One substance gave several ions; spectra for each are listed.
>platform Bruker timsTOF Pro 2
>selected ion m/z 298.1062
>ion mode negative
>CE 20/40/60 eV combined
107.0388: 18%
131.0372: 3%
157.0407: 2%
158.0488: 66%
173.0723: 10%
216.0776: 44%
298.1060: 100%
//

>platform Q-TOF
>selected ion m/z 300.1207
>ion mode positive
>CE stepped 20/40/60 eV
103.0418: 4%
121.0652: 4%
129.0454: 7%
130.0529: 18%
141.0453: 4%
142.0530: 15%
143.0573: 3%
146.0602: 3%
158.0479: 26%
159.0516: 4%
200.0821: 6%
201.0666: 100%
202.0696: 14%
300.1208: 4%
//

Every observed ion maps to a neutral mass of 299.1135 from 298.1062 as [M-H]-, 299.1134 from 300.1207 as [M+H]+.
formula	C13H13N7O2
fragments	from the [M+H]+ precursor, 201.0666 C11H9N2O2+; 200.0821 C11H10N3O+; 142.0530 C9H6N2+; 130.0529 C8H6N2+; 129.0454 C8H5N2+
smiles	COc1ccc(-n2ccc(C(=O)NCc3nnn[nH]3)n2)cc1
